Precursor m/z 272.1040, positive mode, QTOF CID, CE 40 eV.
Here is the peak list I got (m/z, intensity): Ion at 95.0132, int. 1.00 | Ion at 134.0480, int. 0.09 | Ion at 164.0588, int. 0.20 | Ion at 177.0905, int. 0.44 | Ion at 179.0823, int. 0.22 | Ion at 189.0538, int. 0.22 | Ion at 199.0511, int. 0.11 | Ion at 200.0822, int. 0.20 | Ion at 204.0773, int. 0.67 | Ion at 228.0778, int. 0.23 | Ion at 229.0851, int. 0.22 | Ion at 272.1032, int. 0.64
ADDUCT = [M+H]+
FORMULA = C14H13N3O3
SMILES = CN(C)c1nc2cc(NC(=O)c3ccoc3)ccc2o1
